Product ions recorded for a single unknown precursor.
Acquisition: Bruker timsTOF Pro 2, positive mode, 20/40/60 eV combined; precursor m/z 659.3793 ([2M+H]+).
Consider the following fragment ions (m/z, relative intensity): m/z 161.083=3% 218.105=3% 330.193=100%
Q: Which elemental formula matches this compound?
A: C17H23N5O2
Q: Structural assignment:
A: CC(C(=O)NCC(=O)Nc1ccc(-n2cncn2)cc1)C(C)(C)C
